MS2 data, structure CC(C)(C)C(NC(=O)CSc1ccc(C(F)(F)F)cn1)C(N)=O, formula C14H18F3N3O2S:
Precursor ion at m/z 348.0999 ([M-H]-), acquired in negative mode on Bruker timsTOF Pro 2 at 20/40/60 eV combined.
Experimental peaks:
**large (over 30%)** 151.998 172.004 177.995 192.010 257.091
**medium (5 to 30%)** 98.013 155.082 162.017
CCS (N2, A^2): 176.2
